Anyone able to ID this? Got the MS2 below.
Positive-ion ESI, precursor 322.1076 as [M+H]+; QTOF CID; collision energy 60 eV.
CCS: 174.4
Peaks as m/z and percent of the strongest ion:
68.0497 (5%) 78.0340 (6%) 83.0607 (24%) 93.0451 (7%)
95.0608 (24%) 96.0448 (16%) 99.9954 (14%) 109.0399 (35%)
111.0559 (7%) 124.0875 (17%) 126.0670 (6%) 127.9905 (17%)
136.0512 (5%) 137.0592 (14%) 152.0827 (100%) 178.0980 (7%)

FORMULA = C14H16ClN5O2
SMILES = COc1ccnc(N2CCN(C(=O)c3cc(Cl)c[nH]3)CC2)n1
